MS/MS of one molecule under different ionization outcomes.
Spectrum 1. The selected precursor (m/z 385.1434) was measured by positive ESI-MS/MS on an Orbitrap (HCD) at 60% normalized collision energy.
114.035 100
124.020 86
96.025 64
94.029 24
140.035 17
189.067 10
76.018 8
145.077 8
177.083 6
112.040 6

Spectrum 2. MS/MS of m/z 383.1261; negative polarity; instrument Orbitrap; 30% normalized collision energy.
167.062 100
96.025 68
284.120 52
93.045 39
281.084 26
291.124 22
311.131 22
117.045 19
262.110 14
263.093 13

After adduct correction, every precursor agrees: 384.1361 from 385.1434 as [M+H]+; 384.1334 from 383.1261 as [M-H]-.
What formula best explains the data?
C18H17FN6O3
Product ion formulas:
from the [M+H]+ precursor, 177.083 C10H10FN2+; 124.020 C6H3FNO+; 96.025 C5H3FN+; 94.029 C5H4NO+; 76.018 C5H2N+
Please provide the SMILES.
C(Cc1cn(-c2cncc(C(=O)O)c2)nn1)N(CC)C(=O)c1cncc(F)c1
